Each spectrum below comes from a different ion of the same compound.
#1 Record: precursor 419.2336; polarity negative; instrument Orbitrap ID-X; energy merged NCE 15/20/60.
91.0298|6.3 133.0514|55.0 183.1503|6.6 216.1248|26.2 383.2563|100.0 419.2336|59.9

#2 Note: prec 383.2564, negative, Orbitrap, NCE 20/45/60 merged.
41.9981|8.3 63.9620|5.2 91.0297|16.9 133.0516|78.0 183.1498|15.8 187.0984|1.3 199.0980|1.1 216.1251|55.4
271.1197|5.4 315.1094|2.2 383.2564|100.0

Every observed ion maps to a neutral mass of 384.2642 from 419.2336 as [M+Cl]-, 384.2637 from 383.2564 as [M-H]-.
- What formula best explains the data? C21H32N6O
- Fragment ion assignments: from the [M-H]- precursor, 216.1251 C11H14N5-; 183.1498 C10H19N2O-; 133.0516 C6H5N4-; 41.9981 CNO-
- 2D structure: CC(C)CN1CCCC(C(=O)NCC(Nc2ncnn3cccc23)C2CC2)C1
